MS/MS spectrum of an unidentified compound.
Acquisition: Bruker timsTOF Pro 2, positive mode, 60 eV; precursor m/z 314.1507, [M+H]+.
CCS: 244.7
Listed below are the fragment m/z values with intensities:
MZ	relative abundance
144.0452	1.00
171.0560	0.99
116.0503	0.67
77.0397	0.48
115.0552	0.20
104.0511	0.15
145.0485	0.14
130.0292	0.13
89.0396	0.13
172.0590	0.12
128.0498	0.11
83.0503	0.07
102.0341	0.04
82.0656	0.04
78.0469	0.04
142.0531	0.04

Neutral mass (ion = [M+H]+): 314.1507 - 1.0073 = 313.1434 Da.
34 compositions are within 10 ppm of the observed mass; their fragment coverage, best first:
C17H19N3O3 +2.5 ppm, 97%
C15H16FN7 -5.4 ppm, 92%
C11H20N7O2P +5.8 ppm, 77%
Unlike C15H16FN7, C17H19N3O3 can explain m/z 83.0503, namely as C5H7O+.
C17H19N3O3 (+2.5 ppm, RDBE 10) gives the best fit to the product ions.
Which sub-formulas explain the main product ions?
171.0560 C10H7N2O+, loss of C7H13NO2
142.0531 C9H6N2+, loss of C8H14NO3
128.0498 C9H6N+, loss of C8H14N2O3
83.0503 C5H7O+, loss of C12H13N3O2
82.0656 C5H8N+, loss of C12H12N2O3
77.0397 C6H5+, loss of C11H15N3O3; phenyl
Suggested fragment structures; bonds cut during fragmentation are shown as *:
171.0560 *C(=O)c1c[nH]nc1-c1ccccc1
142.0531 *c1c[nH]nc1-c1ccccc1
83.0503 *CC1(*)CCOC1
77.0397 *c1ccccc1
Conclusion: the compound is O=C(c1c[nH]nc1-c1ccccc1)N1CCOC2(CCOC2)C1, formula C17H19N3O3.
